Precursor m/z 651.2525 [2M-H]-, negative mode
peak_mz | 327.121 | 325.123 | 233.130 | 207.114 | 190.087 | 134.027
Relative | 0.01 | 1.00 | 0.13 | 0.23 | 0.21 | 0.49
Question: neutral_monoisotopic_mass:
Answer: 326.1300
Question: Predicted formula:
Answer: C15H22N2O4S
Question: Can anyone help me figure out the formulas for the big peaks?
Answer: 207.114 C11H15N2O2-; 190.087 C11H12NO2-; 134.027 C4H8NO2S-
Question: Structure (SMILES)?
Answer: CC(CCc1ccc(O)cc1)NC(=O)N1CCS(=O)(=O)CC1
Question: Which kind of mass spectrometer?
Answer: Bruker timsTOF Pro 2
Question: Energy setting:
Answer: 40 eV
Question: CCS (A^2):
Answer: 240.7
